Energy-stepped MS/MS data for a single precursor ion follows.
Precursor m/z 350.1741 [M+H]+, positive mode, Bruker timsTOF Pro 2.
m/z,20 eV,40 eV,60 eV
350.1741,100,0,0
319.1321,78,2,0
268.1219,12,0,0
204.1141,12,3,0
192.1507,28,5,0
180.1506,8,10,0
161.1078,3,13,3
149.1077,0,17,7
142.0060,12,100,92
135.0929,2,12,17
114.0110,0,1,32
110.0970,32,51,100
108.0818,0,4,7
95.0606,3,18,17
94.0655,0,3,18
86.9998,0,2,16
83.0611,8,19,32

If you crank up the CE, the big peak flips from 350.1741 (C17H25ClN5O+) to 110.0970 (C7H12N+).
{"formula": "C17H24ClN5O", "smiles": "c1c(Cl)cn(C)c1C(=O)NCC1CCCN(C)C1c1cncn1C"}
